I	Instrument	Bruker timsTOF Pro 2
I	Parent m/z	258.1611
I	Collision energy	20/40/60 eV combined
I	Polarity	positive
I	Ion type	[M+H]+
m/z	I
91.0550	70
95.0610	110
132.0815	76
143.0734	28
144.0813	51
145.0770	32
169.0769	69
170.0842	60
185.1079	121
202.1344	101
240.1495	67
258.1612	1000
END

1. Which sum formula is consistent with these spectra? C15H19N3O
2. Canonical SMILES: CCC(=O)Nc1c(C)nn(-c2ccc(C)cc2)c1C
3. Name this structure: N-[3,5-dimethyl-1-(4-methylphenyl)-1H-pyrazol-4-yl]propanamide
